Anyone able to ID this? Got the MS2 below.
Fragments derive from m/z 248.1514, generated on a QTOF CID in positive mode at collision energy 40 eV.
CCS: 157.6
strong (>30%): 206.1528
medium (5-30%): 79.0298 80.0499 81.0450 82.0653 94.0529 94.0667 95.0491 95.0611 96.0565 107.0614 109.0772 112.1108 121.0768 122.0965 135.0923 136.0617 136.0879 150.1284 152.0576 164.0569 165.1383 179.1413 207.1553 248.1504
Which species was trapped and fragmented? [M+H]+. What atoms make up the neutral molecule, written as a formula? C12H17N5O. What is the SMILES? O=c1[nH]nc2ccc(N3CCCCCCC3)nn12.
